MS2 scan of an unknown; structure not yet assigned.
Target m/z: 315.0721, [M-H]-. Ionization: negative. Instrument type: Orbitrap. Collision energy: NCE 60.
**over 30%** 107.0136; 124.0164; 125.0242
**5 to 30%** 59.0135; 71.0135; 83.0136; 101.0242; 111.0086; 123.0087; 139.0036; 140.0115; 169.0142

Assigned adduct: [M-H]-. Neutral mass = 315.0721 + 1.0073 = 316.0794 Da.
Formula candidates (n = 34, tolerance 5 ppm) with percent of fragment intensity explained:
C13H16O9 -0.2 ppm, 100%
C9H12F4N4O4 -0.3 ppm, 100%
C14H17FO5S +4.1 ppm, 100%
C14H12N4O5 -4.4 ppm, 100%
Parsimony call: C13H16O9 (-0.2 ppm, RDBE 6) beats C14H12N4O5, which covers the fragments equally but needs more heteroatom kinds.
Candidate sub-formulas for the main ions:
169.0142 C7H5O5-, loss of C6H10O4; gallate
125.0242 C6H5O3-, loss of C7H10O6
124.0164 C6H4O3-, loss of C7H11O6
123.0087 C6H3O3-, loss of C7H12O6
107.0136 C6H3O2-, loss of C7H12O7
101.0242 C4H5O3-, loss of C9H10O6
71.0135 C3H3O2-, loss of C10H12O7
For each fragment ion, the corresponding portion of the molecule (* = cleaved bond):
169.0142 *OC(=O)c1cc(O)c(O)c(O)c1
125.0242 *c1cc(O)c(O)c(O)c1
124.0164 *c1cc(O)c(O)c(O)c1
123.0087 *c1cc(O)c(O)c(O)c1
What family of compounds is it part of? Benzoic acids and derivatives
Which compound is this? Ginnalin C, C13H16O9, SMILES Oc1c(O)cc(C(=O)OC2COC(CO)C(O)C2O)cc1O.
